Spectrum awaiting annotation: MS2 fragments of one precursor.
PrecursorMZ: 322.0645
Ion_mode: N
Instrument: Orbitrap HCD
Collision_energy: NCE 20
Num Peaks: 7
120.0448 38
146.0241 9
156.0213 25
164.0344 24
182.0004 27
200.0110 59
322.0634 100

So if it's [M-H]-, the molecule itself is 322.0645 + 1.0073 = 323.0718 Da.
39 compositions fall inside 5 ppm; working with C16H15ClFNO3 (-2.1 ppm; RDBE 9).
Peak-by-peak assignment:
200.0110 C8H7ClNO3-, loss of C8H7F
182.0004 C8H5ClNO2-, loss of C8H9FO
164.0344 C8H6NO3-, loss of C8H8ClF
156.0213 C7H7ClNO-, loss of C9H7FO2
120.0448 C7H6NO-, loss of C9H8ClFO2
Answer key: 4-FLUOROPHENETHYL 4-CHLORO-3-HYDROXYBENZYLCARBAMATE (C16H15ClFNO3); SMILES c1cc(Cl)c(O)cc1CNC(=O)OCCc1ccc(F)cc1
